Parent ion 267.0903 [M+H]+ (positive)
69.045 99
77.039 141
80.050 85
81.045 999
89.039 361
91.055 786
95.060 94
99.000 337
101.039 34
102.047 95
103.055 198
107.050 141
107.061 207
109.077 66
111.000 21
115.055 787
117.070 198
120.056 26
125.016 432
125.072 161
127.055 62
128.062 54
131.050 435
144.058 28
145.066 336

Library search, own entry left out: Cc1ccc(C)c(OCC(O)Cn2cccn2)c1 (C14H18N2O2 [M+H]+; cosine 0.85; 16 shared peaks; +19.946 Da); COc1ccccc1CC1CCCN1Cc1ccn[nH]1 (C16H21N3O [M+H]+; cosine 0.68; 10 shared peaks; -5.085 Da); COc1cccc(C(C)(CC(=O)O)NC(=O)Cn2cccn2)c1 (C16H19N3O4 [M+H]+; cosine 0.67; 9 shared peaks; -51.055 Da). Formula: C13H15ClN2O2. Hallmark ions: 125.016 = chlorobenzyl. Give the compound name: 1-(2-chloro-5-methylphenoxy)-3-(1H-pyrazol-1-yl)propan-2-ol. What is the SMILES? Cc1ccc(Cl)c(OCC(O)Cn2cccn2)c1. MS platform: Bruker timsTOF Pro 2. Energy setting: 60 eV. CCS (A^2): 157.2.
